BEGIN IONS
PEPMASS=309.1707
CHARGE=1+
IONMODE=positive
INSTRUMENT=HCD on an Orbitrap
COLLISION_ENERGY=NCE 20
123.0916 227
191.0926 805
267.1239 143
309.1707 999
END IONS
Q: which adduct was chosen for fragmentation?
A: [M+H]+
Q: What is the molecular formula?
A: C18H20N4O
Q: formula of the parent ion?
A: C18H21N4O+
Q: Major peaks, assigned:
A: 267.1239 C15H15N4O+, 191.0926 C9H11N4O+, 123.0916 C7H11N2+
Q: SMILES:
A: CC(Cc1noc(-c2cnc3n2CCCC3)n1)c1ccccc1
